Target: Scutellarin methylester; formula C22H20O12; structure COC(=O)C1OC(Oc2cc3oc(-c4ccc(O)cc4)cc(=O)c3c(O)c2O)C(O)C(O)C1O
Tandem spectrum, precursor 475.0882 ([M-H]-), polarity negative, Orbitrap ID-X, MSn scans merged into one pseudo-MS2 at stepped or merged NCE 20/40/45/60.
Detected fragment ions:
284.0321; 100 = C15H8O6-
65.0032; 39 = C4HO-
136.9881; 27 = C6HO4-
285.0403; 14 = C15H9O6-
117.0347; 9
183.0451; 7
212.0480; 6
227.0350; 5
211.0402; 5
475.0877; 5 = C22H19O12-
186.0323; 5
200.0480; 5
283.0250; 4 = C15H7O6-
164.0117; 3 = C8H4O4-
228.0429; 3
184.0530; 3
